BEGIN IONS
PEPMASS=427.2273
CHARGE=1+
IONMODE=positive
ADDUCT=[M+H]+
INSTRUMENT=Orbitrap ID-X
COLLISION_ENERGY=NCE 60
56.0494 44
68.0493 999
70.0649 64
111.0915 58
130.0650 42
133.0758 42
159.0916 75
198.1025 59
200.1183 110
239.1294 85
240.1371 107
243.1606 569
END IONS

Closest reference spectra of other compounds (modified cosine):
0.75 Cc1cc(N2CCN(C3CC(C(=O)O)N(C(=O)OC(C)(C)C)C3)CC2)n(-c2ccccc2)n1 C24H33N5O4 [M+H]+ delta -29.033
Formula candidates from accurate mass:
C22H30N6OS (-0.4 ppm), C21H32ClFN4O2 (+0.6 ppm), C17H33F2N4O4P (-1.7 ppm), C20H40FO2PS2 (+2.1 ppm); 57 CHNOPSFCl formulas within 5 ppm
Which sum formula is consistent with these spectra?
C22H30N6OS
Product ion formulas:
243.1606 C14H19N4+, 239.1294 C14H15N4+, 200.1183 C12H14N3+, 198.1025 C12H12N3+, 159.0916 C10H11N2+, 111.0915 C6H11N2+, 70.0649 C4H8N+, 68.0493 C4H6N+
Rings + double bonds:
11
Top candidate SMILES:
Cc1cc(N2CCN(C3CNC(C(=O)N4CCSC4)C3)CC2)n(-c2ccccc2)n1
Compound:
Teneligliptin
